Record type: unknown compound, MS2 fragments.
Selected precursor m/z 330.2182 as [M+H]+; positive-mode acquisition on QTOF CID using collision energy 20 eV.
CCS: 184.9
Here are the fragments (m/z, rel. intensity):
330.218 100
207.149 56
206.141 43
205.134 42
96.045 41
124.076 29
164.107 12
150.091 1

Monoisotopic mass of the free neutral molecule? 329.2103
Which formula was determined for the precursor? C19H28N3O2+
The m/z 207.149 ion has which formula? C12H19N2O+
Elemental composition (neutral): C19H27N3O2
2D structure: c1(CN2CCN(c3ccccc3OCC)CC2)c(CC)noc1C
Compound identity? 1-(2-ethoxyphenyl)-4-[(3-ethyl-5-methyl-1,2-oxazol-4-yl)methyl]piperazine
